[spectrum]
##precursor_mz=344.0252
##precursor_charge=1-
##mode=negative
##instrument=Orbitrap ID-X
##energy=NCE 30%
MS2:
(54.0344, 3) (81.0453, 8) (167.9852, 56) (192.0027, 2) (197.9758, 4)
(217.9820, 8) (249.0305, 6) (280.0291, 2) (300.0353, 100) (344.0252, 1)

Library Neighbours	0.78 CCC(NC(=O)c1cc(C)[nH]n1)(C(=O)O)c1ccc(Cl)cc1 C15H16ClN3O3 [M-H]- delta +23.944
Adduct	[M-H]-
Neutral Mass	345.0328
Formula	C13H10ClF2N3O4
Neutral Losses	CO2 (carbon dioxide) to 300.0353
Groups	carboxylic acid; amide; benzene ring; pyrazole; aryl chloride
Smiles	N(C(=O)c1c(C(=O)O)cnn1C)c1ccc(OC(F)F)c(Cl)c1
